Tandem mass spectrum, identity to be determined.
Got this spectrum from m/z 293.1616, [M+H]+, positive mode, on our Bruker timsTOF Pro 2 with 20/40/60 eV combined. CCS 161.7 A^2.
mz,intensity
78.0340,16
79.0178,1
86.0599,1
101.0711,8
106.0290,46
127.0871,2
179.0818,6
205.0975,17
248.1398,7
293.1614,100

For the [M+H]+ case the neutral comes to 293.1616 - 1.0073 = 292.1543 Da.
Within 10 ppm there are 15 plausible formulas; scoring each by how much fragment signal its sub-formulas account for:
C14H20N4O3 +2.7 ppm, 100%
C8H21N8O2P +6.2 ppm, 50%
C9H18F2N8O -9.7 ppm, 27%
Assigned: C14H20N4O3; ppm error +2.7; rings + double bonds 7.
Product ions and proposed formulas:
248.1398 C13H18N3O2+, loss of formamide (or NH3 + CO) (CH3NO)
205.0975 C11H13N2O2+, loss of C3H8N2O
179.0818 C9H11N2O2+, loss of C5H10N2O
106.0290 C6H4NO+, loss of C8H17N3O2
101.0711 C4H9N2O+, loss of C10H12N2O2
78.0340 C5H4N+, loss of C9H17N3O3
Pieces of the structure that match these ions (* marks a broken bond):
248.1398 *CN(C)CC1CN(Cc2ccc(C#N)o2)CCO1
205.0975 *CC1CN(Cc2ccc(C#N)o2)CCO1
179.0818 *CN(CCO*)Cc1ccc(C#N)o1
106.0290 *Cc1ccc(C#N)o1
Answer: 2-[({4-[(5-cyanofuran-2-yl)methyl]morpholin-2-yl}methyl)(methyl)amino]acetamide; C14H20N4O3; CN(CC(N)=O)CC1CN(Cc2ccc(C#N)o2)CCO1
